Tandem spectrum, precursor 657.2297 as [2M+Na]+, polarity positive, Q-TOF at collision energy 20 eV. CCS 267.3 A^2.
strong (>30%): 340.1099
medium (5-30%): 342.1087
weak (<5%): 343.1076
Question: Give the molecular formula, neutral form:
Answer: C16H19N3O2S
Question: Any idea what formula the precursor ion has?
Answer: C32H38N6NaO4S2+
